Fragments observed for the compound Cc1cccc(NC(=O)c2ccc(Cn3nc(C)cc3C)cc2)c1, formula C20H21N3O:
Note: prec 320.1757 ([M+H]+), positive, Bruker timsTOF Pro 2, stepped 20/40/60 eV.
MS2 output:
89.0390|27 [C7H5+] 90.0471|84 [C7H6+] 118.0423|76 132.0453|27 [C8H6NO+] 181.0898|20 [C13H11N+] 196.1127|46 [C14H14N+] 224.1081|100 [C15H14NO+] 320.1766|62 [C20H22N3O+]
CCS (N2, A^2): 190.6
